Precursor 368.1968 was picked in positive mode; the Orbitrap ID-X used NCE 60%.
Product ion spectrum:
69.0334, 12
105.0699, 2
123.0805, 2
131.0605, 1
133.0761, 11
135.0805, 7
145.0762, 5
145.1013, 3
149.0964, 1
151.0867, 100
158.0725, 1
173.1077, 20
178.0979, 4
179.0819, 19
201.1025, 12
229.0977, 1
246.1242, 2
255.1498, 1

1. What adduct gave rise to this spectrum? [M+H]+
2. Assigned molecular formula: C21H25N3O3
3. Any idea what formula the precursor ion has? C21H26N3O3+
4. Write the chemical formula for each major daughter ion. 201.1025 C12H13N2O+, 173.1077 C11H13N2+, 151.0867 C8H11N2O+, 133.0761 C8H9N2+, 69.0334 C4H5O+
5. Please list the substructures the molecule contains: amide, benzene ring, pyridine
6. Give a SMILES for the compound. Cc1ccc(OCCCC(=O)N2CCCc3ccc(C(N)=O)nc32)cc1C
